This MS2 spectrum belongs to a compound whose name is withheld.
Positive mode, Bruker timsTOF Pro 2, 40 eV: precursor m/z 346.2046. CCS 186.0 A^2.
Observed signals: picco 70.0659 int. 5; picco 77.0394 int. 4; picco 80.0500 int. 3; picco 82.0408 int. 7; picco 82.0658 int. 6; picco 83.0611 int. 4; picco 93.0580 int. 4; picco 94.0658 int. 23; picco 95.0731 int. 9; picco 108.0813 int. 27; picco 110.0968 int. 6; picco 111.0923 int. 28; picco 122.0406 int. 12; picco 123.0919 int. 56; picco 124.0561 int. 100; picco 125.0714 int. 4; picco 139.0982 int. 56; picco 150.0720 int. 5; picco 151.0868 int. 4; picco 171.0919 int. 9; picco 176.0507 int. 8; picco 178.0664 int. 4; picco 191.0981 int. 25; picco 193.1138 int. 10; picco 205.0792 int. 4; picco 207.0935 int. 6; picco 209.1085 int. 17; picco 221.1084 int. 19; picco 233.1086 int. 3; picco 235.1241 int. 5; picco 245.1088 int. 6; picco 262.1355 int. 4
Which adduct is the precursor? [M+H]+
Exact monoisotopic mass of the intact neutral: 345.1965
Identify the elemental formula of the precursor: C18H25FN5O+
Annotated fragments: 139.0982 C6H11N4+, 124.0561 C7H7FN+, 123.0919 C7H11N2+
What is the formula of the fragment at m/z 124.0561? C7H7FN+
Identify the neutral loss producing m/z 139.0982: C12H14FNO
What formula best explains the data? C18H24FN5O
Total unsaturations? 9
Functional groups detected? lactam; tertiary amine; benzene ring; aryl fluoride
Structure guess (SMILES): CN(Cc1cn(C(C)(C)C)nn1)C1CCN(c2ccccc2F)C1=O
